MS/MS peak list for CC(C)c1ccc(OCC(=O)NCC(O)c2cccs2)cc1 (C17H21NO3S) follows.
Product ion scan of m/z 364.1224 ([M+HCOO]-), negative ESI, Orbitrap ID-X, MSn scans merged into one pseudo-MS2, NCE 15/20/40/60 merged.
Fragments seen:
41.9984 8 CNO-
44.9977 100
75.0082 37
82.9957 16 C4H3S-
135.0812 31 C9H11O-
183.0313 7
234.1128 10 C13H16NO3-
318.1160 29 C17H20NO3S-
